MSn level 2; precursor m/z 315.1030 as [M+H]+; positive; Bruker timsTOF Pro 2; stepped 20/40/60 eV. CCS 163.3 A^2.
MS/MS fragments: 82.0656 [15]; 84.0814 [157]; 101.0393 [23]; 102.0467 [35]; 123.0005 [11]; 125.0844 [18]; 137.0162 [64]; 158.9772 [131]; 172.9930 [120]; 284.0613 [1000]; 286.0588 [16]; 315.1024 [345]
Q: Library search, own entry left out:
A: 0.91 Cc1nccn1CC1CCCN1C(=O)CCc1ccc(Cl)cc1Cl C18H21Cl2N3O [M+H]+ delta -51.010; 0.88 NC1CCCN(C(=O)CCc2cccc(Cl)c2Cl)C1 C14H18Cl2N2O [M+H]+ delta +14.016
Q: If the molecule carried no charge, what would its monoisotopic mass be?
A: 314.0953
Q: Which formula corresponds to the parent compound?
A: C15H20Cl2N2O
Q: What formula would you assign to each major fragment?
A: 284.0613 C14H16Cl2NO+; 172.9930 C8H7Cl2+; 158.9772 C7H5Cl2+; 137.0162 C8H6Cl+; 102.0467 C8H6+; 84.0814 C5H10N+
Q: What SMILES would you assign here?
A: CNCC1CCCN1C(=O)CCc1cccc(Cl)c1Cl
